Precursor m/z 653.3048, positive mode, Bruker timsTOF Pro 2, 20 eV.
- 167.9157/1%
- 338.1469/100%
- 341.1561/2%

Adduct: [2M+Na]+
Formula: C17H21N3O3
